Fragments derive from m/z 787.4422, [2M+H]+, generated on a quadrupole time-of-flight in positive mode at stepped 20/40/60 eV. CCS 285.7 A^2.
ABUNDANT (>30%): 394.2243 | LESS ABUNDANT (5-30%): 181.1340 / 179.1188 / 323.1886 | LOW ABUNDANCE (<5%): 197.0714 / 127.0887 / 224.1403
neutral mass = 393.2165
formula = C22H27N5O2
precursor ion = C44H55N10O4+
fragments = 394.2243 C22H28N5O2+; 197.0714 C12H9N2O+; 181.1340 C10H17N2O+; 179.1188 C10H15N2O+
smiles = Cc1nc(-c2ccccc2)ncc1C(=O)NC1CCN(C2CCN(C)C2=O)CC1
